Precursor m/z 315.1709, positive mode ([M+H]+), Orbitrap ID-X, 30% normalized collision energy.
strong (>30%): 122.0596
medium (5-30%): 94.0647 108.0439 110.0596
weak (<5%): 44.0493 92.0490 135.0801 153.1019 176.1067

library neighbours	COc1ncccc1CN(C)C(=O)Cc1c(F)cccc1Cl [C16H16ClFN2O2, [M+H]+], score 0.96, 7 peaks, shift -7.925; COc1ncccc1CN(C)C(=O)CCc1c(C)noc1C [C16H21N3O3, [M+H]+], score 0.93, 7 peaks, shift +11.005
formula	C18H22N2O3
smiles	COc1cccc(CCC(=O)N(C)Cc2cccnc2OC)c1
name	3-(3-METHOXYPHENYL)-N-[(2-METHOXYPYRIDIN-3-YL)METHYL]-N-METHYLPROPANAMIDE
